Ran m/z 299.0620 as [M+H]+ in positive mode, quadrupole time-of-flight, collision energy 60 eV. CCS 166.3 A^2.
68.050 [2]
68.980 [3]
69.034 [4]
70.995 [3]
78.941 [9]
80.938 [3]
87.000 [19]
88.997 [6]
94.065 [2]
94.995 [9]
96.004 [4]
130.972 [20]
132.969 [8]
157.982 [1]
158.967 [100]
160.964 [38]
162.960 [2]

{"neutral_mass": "298.0543", "candidate_formulas": "C13H15ClN2O2S (+1.5 ppm), C12H15N2O3PS (+2.1 ppm), C10H14Cl2F2N4 (-5.5 ppm); 64 CHNOPSFCl formulas within 10 ppm", "formula": "C13H15ClN2O2S", "precursor_ion": "C13H16ClN2O2S+", "smiles": "Cc1csc(C(=O)N2CC(NC(=O)C3CC3)C2)c1Cl"}
